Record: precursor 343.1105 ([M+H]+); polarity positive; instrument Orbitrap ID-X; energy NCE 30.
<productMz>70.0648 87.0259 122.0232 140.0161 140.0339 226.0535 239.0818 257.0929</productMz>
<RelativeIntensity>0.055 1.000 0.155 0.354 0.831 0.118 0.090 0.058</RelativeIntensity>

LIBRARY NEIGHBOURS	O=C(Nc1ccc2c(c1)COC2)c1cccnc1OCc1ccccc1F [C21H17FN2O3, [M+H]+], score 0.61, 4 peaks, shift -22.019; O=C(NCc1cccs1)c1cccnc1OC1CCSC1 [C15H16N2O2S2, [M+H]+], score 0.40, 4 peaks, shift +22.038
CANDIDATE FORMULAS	C16H20FO5P (0.0 ppm), C10H14N8O6 (-1.2 ppm), C18H18N2O3S (-1.7 ppm); 46 CHNOPSFCl formulas within 5 ppm
FORMULA	C18H18N2O3S
FRAGMENTS	239.0818 C14H11N2O2+, 122.0232 C6H4NO2+, 87.0259 C4H7S+
SMILES	c1c(NC(=O)c2cccnc2OC2CCSC2)cccc1C(C)=O
